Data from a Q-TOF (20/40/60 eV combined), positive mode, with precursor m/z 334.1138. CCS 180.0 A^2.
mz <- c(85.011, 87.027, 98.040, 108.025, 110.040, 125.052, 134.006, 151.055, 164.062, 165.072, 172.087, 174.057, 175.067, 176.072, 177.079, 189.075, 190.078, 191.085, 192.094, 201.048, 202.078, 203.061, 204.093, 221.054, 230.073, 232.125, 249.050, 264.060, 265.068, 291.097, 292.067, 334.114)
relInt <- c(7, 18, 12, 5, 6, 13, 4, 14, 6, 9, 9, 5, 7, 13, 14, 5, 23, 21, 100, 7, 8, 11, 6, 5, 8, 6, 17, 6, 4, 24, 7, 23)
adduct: [M+H]+
neutral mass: 333.1060
formula: C15H16FN5OS
precursor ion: C15H17FN5OS+
smiles: C=CCSCC(=O)Nc1cc(-n2nnnc2C2CC2)ccc1F
